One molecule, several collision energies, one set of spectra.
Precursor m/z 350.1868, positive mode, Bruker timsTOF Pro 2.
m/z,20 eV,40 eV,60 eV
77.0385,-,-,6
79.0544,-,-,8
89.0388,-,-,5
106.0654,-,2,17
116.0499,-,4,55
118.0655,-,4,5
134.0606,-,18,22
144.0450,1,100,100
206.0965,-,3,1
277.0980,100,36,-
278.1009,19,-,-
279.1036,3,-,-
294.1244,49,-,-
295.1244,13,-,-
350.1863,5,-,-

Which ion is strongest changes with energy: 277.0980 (C17H13N2O2+) at the low end, 144.0450 (C9H6NO+) at the high end.
Q: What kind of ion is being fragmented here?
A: [M+H]+
Q: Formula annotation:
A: C21H23N3O2
Q: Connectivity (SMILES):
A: CC(C)(C)NC(=O)c1cccc(CNC(=O)c2ccc3[nH]ccc3c2)c1
